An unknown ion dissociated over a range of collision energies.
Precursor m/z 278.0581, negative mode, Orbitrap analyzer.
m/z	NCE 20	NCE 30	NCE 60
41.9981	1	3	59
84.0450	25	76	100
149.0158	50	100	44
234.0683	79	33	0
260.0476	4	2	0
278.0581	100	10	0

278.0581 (C14H13ClNO3-) rules the low-energy spectrum, and 84.0450 (C4H6NO-) rules the high-energy one.
Adduct: [M-H]-
Elemental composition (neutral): C14H14ClNO3
Identify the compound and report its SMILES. O=C(O)C1CC1C(=O)NC1CCc2c(Cl)cccc21
